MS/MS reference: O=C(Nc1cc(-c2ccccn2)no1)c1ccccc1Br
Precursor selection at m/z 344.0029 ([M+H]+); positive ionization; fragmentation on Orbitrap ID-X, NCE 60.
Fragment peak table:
78.033 = 3, 94.041 = 13, 96.044 = 22, 107.060 = 4, 145.039 = 3, 172.959 = 5, 182.944 = 100
